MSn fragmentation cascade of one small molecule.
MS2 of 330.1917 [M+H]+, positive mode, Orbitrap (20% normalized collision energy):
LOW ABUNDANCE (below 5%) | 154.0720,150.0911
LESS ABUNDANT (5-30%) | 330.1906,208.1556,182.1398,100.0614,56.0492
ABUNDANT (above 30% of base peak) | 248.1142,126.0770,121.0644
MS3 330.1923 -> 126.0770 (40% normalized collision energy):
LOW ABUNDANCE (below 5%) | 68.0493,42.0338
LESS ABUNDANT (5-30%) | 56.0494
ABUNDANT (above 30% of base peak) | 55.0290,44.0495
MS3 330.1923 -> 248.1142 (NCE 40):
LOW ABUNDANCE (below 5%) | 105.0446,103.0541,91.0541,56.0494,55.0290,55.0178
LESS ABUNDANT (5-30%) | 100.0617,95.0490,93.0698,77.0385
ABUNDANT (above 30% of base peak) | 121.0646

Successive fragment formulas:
C17H24N5O2+ -(C13H16O2)-> C4H8N5+
C17H24N5O2+ -(C6H10)-> C11H14N5O2+
Question: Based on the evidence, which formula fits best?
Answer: C17H23N5O2
Question: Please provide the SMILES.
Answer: O(c1ccccc1)C(C)C(=O)NCc1nnnn1C1CCCCC1
